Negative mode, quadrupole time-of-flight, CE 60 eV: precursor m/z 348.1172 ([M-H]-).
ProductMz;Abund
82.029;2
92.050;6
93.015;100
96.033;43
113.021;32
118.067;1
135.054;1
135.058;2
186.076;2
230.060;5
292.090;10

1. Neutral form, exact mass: 349.1238
2. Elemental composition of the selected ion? C17H16F2N3O3-
3. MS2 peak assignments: 292.090 C14H12F2N3O2-, 113.021 C6H3F2-, 96.033 C4H4N2O-, 93.015 C6H2F-, 92.050 C6H6N-
4. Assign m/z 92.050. C6H6N-
5. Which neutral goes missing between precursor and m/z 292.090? C3H4O
6. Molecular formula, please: C17H17F2N3O3
7. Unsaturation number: 10
8. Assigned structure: Cc1cc(NC(=O)C2CCN(C(=O)c3c(F)cccc3F)CC2)no1
